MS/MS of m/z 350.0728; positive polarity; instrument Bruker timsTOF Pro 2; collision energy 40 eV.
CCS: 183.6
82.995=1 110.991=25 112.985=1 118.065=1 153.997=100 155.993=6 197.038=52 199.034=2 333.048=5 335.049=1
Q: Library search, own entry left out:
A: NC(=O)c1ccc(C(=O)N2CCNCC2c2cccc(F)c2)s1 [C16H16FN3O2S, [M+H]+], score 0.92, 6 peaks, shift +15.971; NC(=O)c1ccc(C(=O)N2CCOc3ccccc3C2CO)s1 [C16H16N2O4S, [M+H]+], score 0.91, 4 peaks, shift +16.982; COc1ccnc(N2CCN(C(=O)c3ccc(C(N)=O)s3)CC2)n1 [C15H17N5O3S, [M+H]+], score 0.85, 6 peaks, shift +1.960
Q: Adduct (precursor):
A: [M+H]+
Q: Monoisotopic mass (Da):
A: 349.0652
Q: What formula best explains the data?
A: C16H16ClN3O2S
Q: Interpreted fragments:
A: 333.048 C16H14ClN2O2S+; 197.038 C8H9N2O2S+; 153.997 C6H4NO2S+; 110.991 C5H3OS+
Q: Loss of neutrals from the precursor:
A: H3N (ammonia) to 333.048
Q: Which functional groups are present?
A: amide, secondary amine, benzene ring, piperazine, thiophene, aryl chloride
Q: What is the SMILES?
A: NC(=O)c1ccc(C(=O)N2CCNCC2c2ccccc2Cl)s1
